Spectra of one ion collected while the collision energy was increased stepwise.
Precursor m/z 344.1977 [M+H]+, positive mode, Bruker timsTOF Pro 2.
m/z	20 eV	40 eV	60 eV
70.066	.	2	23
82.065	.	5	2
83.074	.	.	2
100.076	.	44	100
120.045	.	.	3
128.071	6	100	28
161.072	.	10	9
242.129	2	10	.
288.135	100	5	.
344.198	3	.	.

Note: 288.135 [C15H18N3O3+] is the top peak at low CE, replaced by 100.076 [C5H10NO+] once the energy is high.
- Provide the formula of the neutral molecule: C19H25N3O3
- SMILES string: Cn1c(CN2CCCC2C(=O)OC(C)(C)C)nc2ccccc2c1=O
